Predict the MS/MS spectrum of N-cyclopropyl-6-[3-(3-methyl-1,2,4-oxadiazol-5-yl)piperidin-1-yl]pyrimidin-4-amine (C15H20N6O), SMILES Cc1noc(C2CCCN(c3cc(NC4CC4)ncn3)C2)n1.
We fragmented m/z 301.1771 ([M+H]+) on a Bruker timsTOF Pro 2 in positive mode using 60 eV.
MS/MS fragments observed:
pic 67.029 / 25
pic 80.049 / 34
pic 81.045 / 20
pic 106.040 / 24
pic 107.060 / 95
pic 120.056 / 30
pic 133.076 / 24
pic 134.072 / 26
pic 135.068 / 25
pic 135.080 / 24
pic 147.068 / 29
pic 148.087 / 17
pic 149.082 / 54
pic 161.082 / 37
pic 163.098 / 100
pic 175.098 / 32
pic 177.113 / 20
pic 189.113 / 58
pic 203.130 / 26
pic 217.145 / 28
Ion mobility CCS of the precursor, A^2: 170.7
